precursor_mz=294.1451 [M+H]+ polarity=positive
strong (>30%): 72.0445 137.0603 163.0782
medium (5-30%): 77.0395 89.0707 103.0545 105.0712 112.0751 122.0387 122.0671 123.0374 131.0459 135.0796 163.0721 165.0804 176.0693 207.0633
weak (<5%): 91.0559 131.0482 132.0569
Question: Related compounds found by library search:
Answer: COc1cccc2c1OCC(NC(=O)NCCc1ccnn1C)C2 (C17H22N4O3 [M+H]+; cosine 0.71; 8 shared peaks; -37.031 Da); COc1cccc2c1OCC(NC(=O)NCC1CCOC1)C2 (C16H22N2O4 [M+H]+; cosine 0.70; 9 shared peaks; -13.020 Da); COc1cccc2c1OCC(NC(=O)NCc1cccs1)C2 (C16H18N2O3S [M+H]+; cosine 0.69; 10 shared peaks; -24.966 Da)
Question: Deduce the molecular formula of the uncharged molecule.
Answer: C14H19N3O4
Question: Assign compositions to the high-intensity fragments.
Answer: 163.0782 C10H11O2+, 137.0603 C8H9O2+, 72.0445 C3H6NO+
Question: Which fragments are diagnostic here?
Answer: 91.0559 = benzyl/tropylium; 77.0395 = phenyl
Question: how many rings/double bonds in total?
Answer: 7
Question: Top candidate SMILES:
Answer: COc1cccc2c1OCC(NC(=O)NCCC(N)=O)C2
Question: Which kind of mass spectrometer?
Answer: Bruker timsTOF Pro 2
Question: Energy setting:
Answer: 40 eV
Question: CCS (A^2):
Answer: 169.8
